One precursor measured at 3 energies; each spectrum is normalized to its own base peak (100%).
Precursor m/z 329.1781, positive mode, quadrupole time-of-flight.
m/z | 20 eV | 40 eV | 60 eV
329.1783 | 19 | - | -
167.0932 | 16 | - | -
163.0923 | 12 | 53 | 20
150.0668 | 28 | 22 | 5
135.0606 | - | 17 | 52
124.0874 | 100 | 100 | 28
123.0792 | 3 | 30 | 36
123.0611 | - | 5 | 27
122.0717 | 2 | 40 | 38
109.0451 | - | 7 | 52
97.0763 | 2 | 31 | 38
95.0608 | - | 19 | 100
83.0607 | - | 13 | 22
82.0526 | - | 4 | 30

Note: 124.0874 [C6H10N3+] is the top peak at low CE, replaced by 95.0608 [C5H7N2+] once the energy is high.
{"adduct": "[M+H]+", "fragments": "167.0932 C7H11N4O+; 163.0923 C11H12F+; 150.0668 C7H8N3O+; 135.0606 C9H8F+; 124.0874 C6H10N3+; 123.0611 C8H8F+; 122.0717 C6H8N3+; 109.0451 C7H6F+", "formula": "C18H21FN4O", "smiles": "c1cc(CNC(=O)NC2c3cccc(F)c3CCC2C)nc(C)n1", "name": "3-(5-fluoro-2-methyl-1,2,3,4-tetrahydronaphthalen-1-yl)-1-[(2-methylpyrimidin-4-yl)methyl]urea"}
